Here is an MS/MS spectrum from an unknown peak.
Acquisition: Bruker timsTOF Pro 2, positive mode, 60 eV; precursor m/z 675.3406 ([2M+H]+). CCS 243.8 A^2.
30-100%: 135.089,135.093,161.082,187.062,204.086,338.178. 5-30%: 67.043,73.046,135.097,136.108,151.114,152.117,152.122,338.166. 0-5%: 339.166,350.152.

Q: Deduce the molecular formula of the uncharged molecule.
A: C17H19N7O
Q: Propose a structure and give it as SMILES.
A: Cn1ncc2c1CCCC2NC(=O)Nc1ccc(-n2cccn2)nc1
